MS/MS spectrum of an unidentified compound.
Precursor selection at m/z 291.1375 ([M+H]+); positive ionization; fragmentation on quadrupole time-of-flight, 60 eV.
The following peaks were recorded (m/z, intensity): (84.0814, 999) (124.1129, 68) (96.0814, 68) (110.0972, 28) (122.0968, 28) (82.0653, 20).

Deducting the [M+H]+ adduct from the precursor gives 291.1375 - 1.0073 = 290.1302 Da.
Elemental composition C12H22N2O4S (+0.7 ppm, RDBE 3), picked from 29 formulas within 10 ppm.
Interpretation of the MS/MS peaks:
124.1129 C8H14N+, loss of C4H9NO4S
96.0814 C6H10N+, loss of C6H13NO4S
84.0814 C5H10N+, loss of C7H13NO4S; tetrahydropyridinium (piperidine type)
The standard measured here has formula C12H22N2O4S and structure CC(C)(O)C(=O)N1CCCC(N2CCCS2(=O)=O)C1.
